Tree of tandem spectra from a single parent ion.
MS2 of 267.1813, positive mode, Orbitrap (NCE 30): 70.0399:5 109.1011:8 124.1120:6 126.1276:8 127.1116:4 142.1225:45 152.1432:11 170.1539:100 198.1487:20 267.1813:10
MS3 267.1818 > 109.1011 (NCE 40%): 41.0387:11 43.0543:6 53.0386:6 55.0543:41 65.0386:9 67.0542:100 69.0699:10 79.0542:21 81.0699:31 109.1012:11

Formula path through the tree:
C13H23N4O2+ -(C5H10N4O2)-> C8H13+
- Ion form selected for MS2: [M+H]+
- Write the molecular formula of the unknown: C13H22N4O2
- SMILES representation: CCCC1(CO)CCCN1C(=O)C(C)n1cncn1
